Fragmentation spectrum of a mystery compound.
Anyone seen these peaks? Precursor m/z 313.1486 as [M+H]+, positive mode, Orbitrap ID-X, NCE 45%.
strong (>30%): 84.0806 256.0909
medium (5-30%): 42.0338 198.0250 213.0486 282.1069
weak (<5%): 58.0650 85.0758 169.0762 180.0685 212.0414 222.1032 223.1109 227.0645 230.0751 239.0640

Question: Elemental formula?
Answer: C17H20N4S
Question: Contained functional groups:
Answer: tertiary amine, aniline nitrogen, benzene ring, piperazine, thiophene
Question: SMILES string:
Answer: Cc1cc2c(s1)Nc1ccccc1N=C2N1CCN(C)CC1
Question: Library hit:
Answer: olanzapine
